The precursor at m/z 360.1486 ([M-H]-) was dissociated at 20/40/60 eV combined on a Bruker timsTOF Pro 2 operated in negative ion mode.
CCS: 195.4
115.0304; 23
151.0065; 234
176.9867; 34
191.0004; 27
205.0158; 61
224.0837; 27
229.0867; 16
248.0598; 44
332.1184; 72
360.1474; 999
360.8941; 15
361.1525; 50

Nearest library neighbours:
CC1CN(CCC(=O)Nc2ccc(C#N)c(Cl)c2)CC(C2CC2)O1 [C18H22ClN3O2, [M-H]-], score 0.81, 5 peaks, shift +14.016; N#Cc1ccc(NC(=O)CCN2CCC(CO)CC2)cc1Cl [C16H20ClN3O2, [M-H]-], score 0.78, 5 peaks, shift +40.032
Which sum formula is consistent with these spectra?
C19H24ClN3O2
For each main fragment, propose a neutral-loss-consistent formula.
332.1184 C17H19ClN3O2-, 248.0598 C12H11ClN3O-, 151.0065 C7H4ClN2-
Any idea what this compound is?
N-(3-chloro-4-cyanophenyl)-3-(6-cyclobutyl-1,4-oxazepan-4-yl)propanamide
Translate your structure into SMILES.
N#Cc1ccc(NC(=O)CCN2CCOCC(C3CCC3)C2)cc1Cl
